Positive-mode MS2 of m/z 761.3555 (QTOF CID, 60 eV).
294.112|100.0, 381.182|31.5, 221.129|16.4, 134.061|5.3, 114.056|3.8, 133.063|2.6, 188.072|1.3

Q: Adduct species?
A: [2M+H]+
Q: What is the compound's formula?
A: C22H24N2O4
Q: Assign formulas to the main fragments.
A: 381.182 C22H25N2O4+; 294.112 C18H16NO3+; 221.129 C12H17N2O2+; 134.061 C8H8NO+; 114.056 C5H8NO2+
Q: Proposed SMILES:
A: Cc1c(NC(=O)C2COc3ccccc3C2)cccc1C(=O)N1CCOCC1
